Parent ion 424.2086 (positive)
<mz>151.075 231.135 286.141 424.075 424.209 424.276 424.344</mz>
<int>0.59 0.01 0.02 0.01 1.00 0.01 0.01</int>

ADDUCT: [M+H]+
CANDIDATE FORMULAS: C21H25N7O3 (-1.3 ppm), C14H30F4N5O3P (-2.2 ppm), C16H33F4N3OS2 (+2.8 ppm); 55 CHNOPSFCl formulas within 5 ppm
FORMULA: C21H25N7O3
SMILES: COc1ccc(CNC(=O)N2CC3CN(c4ccc5nncn5n4)CC3C2)cc1OC
INSTRUMENT: Orbitrap ID-X
COLLISION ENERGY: 20% (normalized)
